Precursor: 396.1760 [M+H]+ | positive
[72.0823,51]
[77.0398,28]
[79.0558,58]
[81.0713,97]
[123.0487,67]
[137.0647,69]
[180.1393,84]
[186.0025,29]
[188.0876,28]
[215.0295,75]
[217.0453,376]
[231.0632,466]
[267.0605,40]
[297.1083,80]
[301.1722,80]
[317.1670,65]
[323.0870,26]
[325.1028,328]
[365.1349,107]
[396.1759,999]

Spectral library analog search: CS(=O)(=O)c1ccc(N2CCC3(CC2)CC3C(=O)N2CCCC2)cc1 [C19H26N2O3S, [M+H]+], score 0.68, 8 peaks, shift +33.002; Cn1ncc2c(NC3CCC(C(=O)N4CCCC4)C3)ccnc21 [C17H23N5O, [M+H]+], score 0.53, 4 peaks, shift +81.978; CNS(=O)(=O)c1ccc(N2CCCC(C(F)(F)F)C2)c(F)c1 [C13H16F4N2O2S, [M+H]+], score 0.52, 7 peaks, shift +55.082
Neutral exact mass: 395.1679
Based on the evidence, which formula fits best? C19H26FN3O3S
Formula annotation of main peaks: 365.1349 C18H22FN2O3S+; 325.1028 C15H18FN2O3S+; 81.0713 C6H9+
Losses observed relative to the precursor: CH5N (methylamine) to 365.1349
Can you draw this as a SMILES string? CNS(=O)(=O)c1ccc(N2CCC3(CC2)CC3C(=O)N(C)C2CC2)c(F)c1
Instrument: Bruker timsTOF Pro 2
CE: 20/40/60 eV combined
Collision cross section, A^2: 195.8
